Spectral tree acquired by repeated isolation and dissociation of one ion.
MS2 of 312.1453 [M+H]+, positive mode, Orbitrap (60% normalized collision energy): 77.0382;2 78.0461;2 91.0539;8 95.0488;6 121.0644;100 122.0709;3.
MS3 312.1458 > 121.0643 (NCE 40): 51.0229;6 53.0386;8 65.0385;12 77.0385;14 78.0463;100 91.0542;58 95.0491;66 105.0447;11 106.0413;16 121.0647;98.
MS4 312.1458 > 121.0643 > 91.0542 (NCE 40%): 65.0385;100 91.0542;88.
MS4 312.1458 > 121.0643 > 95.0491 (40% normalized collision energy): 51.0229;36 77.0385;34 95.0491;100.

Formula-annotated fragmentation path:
C16H18N5O2+ -(C8H9N5O)-> C8H9O+ -(CH2O)-> C7H7+
C16H18N5O2+ -(C8H9N5O)-> C8H9O+ -(C2H2)-> C6H7O+
{"formula": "C16H17N5O2", "smiles": "COc1ccc(Cc2noc(C3CCc4ncnn4C3)n2)cc1"}
